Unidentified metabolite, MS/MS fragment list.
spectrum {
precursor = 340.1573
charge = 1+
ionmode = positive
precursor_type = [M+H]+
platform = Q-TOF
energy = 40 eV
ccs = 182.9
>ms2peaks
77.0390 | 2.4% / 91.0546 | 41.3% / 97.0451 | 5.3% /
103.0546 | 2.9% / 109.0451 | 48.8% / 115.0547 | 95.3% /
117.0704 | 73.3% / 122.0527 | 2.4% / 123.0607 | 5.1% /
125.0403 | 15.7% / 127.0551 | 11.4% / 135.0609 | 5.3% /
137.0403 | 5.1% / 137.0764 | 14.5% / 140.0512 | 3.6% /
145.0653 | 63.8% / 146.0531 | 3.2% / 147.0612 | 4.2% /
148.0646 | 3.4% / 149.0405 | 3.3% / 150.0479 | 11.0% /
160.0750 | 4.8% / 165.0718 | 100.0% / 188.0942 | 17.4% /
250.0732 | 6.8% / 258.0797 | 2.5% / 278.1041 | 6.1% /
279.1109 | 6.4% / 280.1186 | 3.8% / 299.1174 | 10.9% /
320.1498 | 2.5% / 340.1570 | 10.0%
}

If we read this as [M+H]+, the neutral should be 340.1573 - 1.0073 = 339.1500 Da.
43 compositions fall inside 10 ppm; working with C18H18FN5O (+1.4 ppm; RDBE 12).
Main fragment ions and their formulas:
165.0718 C10H10FO+, loss of C8H9N5
145.0653 C10H9O+, loss of C8H10FN5
117.0704 C9H9+, loss of C9H10FN5O
115.0547 C9H7+, loss of C9H12FN5O
109.0451 C7H6F+, loss of C11H13N5O; fluorobenzyl
Answer: C18H18FN5O, O(c1cccc(CNc2ncnc3c2ncn3C2CC2)c1F)C1CC1
